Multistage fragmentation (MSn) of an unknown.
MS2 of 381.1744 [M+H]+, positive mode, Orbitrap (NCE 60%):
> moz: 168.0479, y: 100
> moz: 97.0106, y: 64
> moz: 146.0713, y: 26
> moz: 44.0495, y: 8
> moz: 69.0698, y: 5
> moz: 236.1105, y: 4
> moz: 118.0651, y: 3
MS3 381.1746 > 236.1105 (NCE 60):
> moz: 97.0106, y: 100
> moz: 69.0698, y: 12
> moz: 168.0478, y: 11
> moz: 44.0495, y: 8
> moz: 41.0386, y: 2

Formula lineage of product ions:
C21H25N4OS+ -(C8H7N3)-> C13H18NOS+
1. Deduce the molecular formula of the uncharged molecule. C21H24N4OS
2. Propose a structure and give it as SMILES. O=C(Cc1cccs1)N(CCn1ccc(-c2ccncc2)n1)C1CCCC1
